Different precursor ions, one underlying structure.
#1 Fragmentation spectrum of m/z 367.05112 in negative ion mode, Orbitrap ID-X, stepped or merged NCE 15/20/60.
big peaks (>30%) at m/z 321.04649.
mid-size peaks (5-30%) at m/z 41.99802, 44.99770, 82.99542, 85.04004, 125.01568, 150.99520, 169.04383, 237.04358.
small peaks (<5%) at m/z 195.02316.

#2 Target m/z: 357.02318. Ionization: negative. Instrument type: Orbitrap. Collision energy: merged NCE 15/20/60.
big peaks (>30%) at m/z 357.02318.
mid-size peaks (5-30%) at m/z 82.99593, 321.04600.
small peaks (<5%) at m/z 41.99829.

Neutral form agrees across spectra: 322.0529 from 367.05112 as [M+HCOO]-; 322.0538 from 357.02318 as [M+Cl]-.
FORMULA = C15H15ClN2O2S
FRAGMENTS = from the [M+HCOO]- precursor, 321.04649 C15H14ClN2O2S-; 169.04383 C7H9N2OS-; 85.04004 C3H5N2O-; 82.99542 C4H3S-; 41.99802 CNO-
SMILES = O=C(Cc1ccc(Cl)cc1)NCCNC(=O)c1cccs1
